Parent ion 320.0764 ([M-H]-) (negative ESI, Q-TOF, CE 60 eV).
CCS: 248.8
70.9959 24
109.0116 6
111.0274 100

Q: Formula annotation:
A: C16H16FNO3S
Q: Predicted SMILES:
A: Cc1cc(C)c(C(=O)NCC(C(=O)O)c2ccc(F)cc2)s1
